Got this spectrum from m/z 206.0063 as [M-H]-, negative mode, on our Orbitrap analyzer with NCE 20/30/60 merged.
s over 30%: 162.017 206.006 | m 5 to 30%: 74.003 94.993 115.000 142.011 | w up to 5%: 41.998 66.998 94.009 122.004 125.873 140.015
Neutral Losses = CO2 (carbon dioxide) to 162.017
Formula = C7H4F3NO3
Rdbe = 5
Groups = carboxylic acid; pyridine; trifluoromethyl
Smiles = O=C(O)c1cc(C(F)(F)F)c[nH]c1=O
